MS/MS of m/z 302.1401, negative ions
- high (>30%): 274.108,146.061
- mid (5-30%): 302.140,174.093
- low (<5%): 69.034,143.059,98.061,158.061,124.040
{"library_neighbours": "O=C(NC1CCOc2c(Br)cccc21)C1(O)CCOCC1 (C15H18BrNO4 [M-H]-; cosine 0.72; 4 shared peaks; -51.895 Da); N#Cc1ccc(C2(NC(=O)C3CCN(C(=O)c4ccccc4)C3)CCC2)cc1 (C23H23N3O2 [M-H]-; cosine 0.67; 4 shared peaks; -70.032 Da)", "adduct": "[M-H]-", "candidate_formulas": "C17H21NO4 (+1.0 ppm), C14H22FNO5 (-2.7 ppm), C12H22ClN5O2 (+3.9 ppm); 23 CHNOPSFCl formulas within 10 ppm", "formula": "C17H21NO4", "fragments": "274.108 C15H16NO4-, 174.093 C11H12NO-, 146.061 C9H8NO-", "smiles": "O=C(O)C1(O)CCN(C(=O)C2(c3ccccc3)CCC2)CC1", "instrument": "Bruker timsTOF Pro 2", "collision_energy": "40 eV", "ccs": "176.7"}
